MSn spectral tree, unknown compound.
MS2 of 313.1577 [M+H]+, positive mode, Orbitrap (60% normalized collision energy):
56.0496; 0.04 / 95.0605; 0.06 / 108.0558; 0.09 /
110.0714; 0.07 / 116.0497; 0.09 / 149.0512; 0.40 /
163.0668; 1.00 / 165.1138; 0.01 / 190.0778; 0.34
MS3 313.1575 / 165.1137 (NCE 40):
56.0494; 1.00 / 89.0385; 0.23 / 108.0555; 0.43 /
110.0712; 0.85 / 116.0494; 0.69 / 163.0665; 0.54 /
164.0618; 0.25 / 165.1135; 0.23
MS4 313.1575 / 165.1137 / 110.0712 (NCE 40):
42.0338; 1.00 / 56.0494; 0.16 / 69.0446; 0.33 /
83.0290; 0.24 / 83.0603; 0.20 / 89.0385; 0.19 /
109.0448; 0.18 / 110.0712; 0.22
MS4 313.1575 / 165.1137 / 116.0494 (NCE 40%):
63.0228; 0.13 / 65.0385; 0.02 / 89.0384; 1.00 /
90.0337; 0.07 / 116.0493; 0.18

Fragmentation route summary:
C16H18FN6+, minus C8H5FN2 gives C8H13N4+, minus C3H5N gives C5H8N3+
C16H18FN6+, minus C8H5FN2 gives C8H13N4+, minus H7N3 gives C8H6N+
formula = C16H17FN6
name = 8-fluoro-4-[4-(1-methyl-1H-pyrazol-4-yl)piperazin-1-yl]quinazoline
smiles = Cn1cc(N2CCN(c3ncnc4c(F)cccc34)CC2)cn1
